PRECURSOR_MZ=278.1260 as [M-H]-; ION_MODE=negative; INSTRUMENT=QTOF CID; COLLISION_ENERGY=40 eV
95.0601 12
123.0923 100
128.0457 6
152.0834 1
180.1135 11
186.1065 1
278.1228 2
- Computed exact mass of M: 279.1331
- Formulas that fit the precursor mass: C12H17N5O3 (+0.5 ppm), C12H25NO2S2 (+2.2 ppm), C7H18ClN9O (+3.6 ppm), C12H20ClF2N3 (+6.8 ppm); 13 CHNOPSFCl formulas within 10 ppm
- Elemental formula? C12H17N5O3
- Structure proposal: n1oc(O)nc1CN(C)C(=O)c1c(C)nn(CC)c1C
